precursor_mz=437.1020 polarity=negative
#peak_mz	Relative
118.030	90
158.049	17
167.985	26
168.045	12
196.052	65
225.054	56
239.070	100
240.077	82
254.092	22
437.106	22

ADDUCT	[M-H]-
FORMULA	C22H19ClN4O4
FRAGMENTS	240.077 C13H10N3O2-, 196.052 C11H6N3O-, 118.030 C7H4NO-
SMILES	c1(-c2ccc(OC)cc2)cc2c(=O)n(CC(=O)Nc3cc(Cl)ccc3OC)ccn2n1
NAME	N-(5-chloro-2-methoxyphenyl)-2-(2-(4-methoxyphenyl)-4-oxopyrazolo[1,5-a]pyrazin-5(4H)-yl)acetamide
INSTRUMENT	Orbitrap ID-X, MSn scans merged into one pseudo-MS2
COLLISION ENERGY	stepped or merged NCE 20/40/45/60
